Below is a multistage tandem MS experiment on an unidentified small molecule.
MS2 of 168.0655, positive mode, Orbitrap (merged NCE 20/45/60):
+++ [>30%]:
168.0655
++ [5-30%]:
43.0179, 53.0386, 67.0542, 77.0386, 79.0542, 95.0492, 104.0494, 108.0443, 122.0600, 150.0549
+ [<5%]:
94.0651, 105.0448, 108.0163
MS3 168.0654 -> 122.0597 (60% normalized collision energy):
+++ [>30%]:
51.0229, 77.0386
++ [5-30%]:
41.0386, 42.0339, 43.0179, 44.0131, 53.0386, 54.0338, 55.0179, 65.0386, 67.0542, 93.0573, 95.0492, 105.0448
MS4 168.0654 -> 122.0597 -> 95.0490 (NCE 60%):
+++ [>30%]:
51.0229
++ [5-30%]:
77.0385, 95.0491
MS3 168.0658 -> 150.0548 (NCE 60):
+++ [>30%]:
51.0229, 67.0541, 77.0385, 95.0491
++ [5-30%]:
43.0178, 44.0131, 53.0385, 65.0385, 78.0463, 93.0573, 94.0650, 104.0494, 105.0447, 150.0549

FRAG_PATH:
C8H10NO3+ -(CH2O2)-> C7H8NO+ -(CHN)-> C6H7O+
C8H10NO3+ -(H2O)-> C8H8NO2+
1. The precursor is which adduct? [M+H]+
2. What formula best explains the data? C8H9NO3
3. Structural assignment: C(=O)(O)c1c(C)cc(=O)[nH]c1C
